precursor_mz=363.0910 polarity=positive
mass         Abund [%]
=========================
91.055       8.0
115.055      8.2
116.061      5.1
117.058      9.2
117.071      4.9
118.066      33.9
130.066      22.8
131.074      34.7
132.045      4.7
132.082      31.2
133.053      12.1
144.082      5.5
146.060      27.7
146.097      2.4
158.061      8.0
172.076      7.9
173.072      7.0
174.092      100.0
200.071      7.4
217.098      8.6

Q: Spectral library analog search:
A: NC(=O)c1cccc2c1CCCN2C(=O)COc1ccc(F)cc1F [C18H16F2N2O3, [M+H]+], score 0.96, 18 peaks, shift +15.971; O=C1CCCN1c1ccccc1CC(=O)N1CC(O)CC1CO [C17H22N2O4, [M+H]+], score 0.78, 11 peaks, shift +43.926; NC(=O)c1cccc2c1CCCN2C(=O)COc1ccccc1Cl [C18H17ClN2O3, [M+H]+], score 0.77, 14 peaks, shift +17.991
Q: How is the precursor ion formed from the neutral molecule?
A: [M+H]+
Q: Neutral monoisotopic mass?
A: 362.0833
Q: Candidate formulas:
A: C18H16ClFN2O3 (+1.0 ppm), C21H15ClN2O2 (+4.2 ppm), C11H15FN6O5S (+7.9 ppm); 129 CHNOPSFCl formulas within 10 ppm
Q: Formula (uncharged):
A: C18H16ClFN2O3
Q: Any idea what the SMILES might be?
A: NC(=O)c1cccc2c1CCCN2C(=O)COc1ccc(F)cc1Cl
Q: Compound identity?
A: 1-[2-(2-chloro-4-fluorophenoxy)acetyl]-1,2,3,4-tetrahydroquinoline-5-carboxamide
Q: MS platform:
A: Bruker timsTOF Pro 2
Q: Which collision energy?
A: 60 eV
Q: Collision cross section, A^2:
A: 183.0
